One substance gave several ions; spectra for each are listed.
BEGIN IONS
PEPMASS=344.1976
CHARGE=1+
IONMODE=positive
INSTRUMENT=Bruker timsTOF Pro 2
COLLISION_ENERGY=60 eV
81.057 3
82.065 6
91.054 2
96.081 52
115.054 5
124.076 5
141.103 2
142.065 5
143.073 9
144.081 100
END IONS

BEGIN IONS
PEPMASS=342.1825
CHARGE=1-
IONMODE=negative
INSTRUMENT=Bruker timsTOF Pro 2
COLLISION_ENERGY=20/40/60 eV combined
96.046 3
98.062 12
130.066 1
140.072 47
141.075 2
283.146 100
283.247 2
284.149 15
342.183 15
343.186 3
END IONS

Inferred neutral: 343.1903 from 344.1976 as [M+H]+; 343.1898 from 342.1825 as [M-H]-
Assigned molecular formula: C19H25N3O3
Note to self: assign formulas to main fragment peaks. from the [M-H]- precursor, 283.146 C17H19N2O2-; 140.072 C7H10NO2-; 98.062 C5H8NO-; 96.046 C5H6NO-
Connectivity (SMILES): Cc1cccc2c(CCC(=O)N3CCCC(O)(CC(N)=O)C3)c[nH]c12
